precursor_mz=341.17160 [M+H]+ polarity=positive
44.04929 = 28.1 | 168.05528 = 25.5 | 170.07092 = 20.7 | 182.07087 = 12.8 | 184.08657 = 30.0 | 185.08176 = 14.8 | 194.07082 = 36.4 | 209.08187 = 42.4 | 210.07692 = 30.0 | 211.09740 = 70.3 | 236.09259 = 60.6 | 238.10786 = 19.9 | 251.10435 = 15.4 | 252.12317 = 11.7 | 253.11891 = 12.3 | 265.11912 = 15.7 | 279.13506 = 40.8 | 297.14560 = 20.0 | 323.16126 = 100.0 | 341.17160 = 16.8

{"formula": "C17H20N6O2", "neutral_losses": "H2O (water) to 323.16126", "smiles": "OCCNc1nc(N2CCOCC2)c2cnn(-c3ccccc3)c2n1", "instrument": "Orbitrap ID-X", "collision_energy": "NCE 60%"}
